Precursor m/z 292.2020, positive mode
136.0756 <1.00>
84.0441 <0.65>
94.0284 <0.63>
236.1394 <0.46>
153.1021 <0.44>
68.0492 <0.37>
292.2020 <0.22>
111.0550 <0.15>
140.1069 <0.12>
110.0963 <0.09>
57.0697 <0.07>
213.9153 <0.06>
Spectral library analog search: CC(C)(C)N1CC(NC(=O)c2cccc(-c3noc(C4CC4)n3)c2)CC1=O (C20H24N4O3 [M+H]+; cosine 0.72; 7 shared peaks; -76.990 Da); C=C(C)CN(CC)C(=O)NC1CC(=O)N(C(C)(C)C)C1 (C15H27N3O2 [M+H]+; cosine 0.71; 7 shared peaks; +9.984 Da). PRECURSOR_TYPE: [M+H]+. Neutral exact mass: 291.1947. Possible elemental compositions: C16H25N3O2 (+0.2 ppm), C9H25N9S (-2.2 ppm), C11H26ClN7 (+3.1 ppm), C13H26FN3O3 (-3.8 ppm). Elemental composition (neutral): C16H25N3O2. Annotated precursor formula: C16H26N3O2+. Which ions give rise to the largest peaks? 136.0756 C8H10NO+, 94.0284 C5H4NO+, 84.0441 C4H6NO+. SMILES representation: N1(C(C)(C)C)CC(NC(=O)c2cccn2C(C)C)CC1=O. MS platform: Orbitrap ID-X. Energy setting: merged NCE 15/20/60.
